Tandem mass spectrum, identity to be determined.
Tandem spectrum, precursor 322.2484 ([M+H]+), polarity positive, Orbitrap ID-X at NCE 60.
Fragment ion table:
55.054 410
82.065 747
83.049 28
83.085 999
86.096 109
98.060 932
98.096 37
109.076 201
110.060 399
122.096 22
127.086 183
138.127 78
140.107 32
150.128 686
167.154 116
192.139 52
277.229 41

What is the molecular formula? C18H31N3O2. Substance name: 1'-(cyclohexylcarbonyl)-1,4'-bipiperidine-4'-carboxamide. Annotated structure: NC(=O)C1(N2CCCCC2)CCN(C(=O)C2CCCCC2)CC1.
